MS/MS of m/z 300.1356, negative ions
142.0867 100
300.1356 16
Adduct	[M-H]-
Candidate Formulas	C16H19N3O3 (+0.8 ppm), C14H21F2N3S (+1.5 ppm), C11H22F3N3OS (-2.3 ppm), C13H23ClF3NO (+2.8 ppm), C8H23N5O5S (+2.9 ppm); 15 CHNOPSFCl formulas within 5 ppm
Formula	C16H19N3O3
Fragments	142.0867 C7H12NO2-
Groups	carboxylic acid, amide, pyridine, piperidine, pyrazole
Smiles	CC1(C(=O)O)CCCN(C(=O)Cc2cnn3ccccc23)C1
Instrument	Orbitrap ID-X
Collision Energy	20% (normalized)
